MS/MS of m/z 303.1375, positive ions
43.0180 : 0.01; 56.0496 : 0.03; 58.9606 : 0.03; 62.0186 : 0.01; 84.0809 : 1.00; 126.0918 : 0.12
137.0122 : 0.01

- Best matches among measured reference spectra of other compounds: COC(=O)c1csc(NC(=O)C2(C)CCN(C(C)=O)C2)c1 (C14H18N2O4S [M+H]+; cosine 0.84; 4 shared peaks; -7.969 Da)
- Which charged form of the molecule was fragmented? [M+H]+
- Formulas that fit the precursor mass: C13H22N2O4S (+0.6 ppm), C13H19F5O2 (-1.0 ppm), C16H19ClN4 (+1.3 ppm), C21H18O2 (-1.5 ppm), C16H21F3S (-4.6 ppm); 19 CHNOPSFCl formulas within 5 ppm
- Predicted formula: C13H22N2O4S
- Assigned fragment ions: 126.0918 C7H12NO+; 84.0809 C5H10N+
- Identify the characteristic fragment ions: 84.0809 = tetrahydropyridinium (piperidine type)
- Annotated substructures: amide, sulfone, piperidine
- In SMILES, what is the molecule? CC(=O)N1CCCCC1C(=O)NCC1(S(C)(=O)=O)CC1
- Compound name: 1-acetyl-N-[(1-methanesulfonylcyclopropyl)methyl]piperidine-2-carboxamide
- Instrument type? Orbitrap ID-X
- Which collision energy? 60% (normalized)
